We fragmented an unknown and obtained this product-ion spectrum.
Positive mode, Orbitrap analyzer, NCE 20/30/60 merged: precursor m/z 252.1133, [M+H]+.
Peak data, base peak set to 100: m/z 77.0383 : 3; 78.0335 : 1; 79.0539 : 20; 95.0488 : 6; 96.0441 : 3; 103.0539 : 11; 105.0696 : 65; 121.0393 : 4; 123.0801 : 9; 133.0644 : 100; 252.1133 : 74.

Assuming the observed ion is [M+H]+, M is 252.1133 - 1.0073 = 251.1060 Da.
5 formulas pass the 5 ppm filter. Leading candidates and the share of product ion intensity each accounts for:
C7H15ClFN7 -0.5 ppm, 43%
C15H13N3O +0.6 ppm, 100%
C7H14F5N3O +1.3 ppm, 33%
C12H14FN3O2 -3.9 ppm, 100%
Tied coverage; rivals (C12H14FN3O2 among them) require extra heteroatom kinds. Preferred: C15H13N3O, +0.6 ppm, RDBE 11.
Assigned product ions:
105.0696 C8H9+, loss of C7H5N3O
103.0539 C8H7+, loss of C7H7N3O
Substructures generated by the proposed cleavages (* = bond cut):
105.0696 *c1cc(C)ccc1C
103.0539 *c1cc(C)ccc1C
These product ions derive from Cc1ccc(C)c(-c2nc(-c3ccccn3)no2)c1, molecular formula C15H13N3O.
